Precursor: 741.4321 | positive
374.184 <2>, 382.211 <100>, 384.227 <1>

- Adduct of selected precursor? [2M+Na]+
- Suggest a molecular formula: C20H29N3O3
- Major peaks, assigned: 382.211 C20H29N3NaO3+
- Which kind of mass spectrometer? Bruker timsTOF Pro 2
- Which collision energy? 40 eV
- Collision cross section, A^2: 273.2
